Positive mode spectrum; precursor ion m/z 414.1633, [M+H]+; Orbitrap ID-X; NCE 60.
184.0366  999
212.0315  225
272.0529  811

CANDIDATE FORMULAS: C19H22F3N3O4 (-0.5 ppm), C16H29ClFN3O4S (+2.2 ppm), C12H28ClN9OS2 (+3.3 ppm), C18H27ClF3NO4 (-5.0 ppm); 73 CHNOPSFCl formulas within 5 ppm
FORMULA: C19H22F3N3O4
SMILES: COCCN(CC(=O)N(C)C)C(=O)c1nc(-c2cccc(C(F)(F)F)c2)oc1C
